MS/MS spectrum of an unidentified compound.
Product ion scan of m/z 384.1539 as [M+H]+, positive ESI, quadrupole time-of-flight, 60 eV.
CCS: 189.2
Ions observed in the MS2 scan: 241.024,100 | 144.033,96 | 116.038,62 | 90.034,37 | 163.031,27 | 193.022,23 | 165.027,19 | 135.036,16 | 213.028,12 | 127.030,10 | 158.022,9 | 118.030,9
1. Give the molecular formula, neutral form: C18H20F3N3O3
2. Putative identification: N-[(4-ethyloxan-4-yl)methyl]-3-[5-(trifluoromethyl)-1,2,4-oxadiazol-3-yl]benzamide
3. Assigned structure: C1CC(CC)(CNC(=O)c2cccc(-c3noc(C(F)(F)F)n3)c2)CCO1
